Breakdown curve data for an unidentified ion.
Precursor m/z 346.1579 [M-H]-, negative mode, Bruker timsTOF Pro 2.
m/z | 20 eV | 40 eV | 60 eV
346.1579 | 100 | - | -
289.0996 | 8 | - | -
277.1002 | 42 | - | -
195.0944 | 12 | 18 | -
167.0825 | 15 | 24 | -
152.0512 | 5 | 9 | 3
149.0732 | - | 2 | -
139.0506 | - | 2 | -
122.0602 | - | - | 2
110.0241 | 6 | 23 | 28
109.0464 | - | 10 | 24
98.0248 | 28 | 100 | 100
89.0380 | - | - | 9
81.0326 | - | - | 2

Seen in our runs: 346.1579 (C18H21FN3O3-) tops the low-energy scan, 98.0248 (C4H4NO2-) tops the high-energy scan.
{"fragments": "277.1002 C14H14FN2O3-, 195.0944 C10H12FN2O-, 167.0825 C8H11N2O2-, 110.0241 C5H4NO2-, 109.0464 C7H6F-, 98.0248 C4H4NO2-", "formula": "C18H22FN3O3", "smiles": "Cc1ccc(C(=O)NCCNC(=O)C2CC(=O)N(C3CC3)C2)cc1F"}
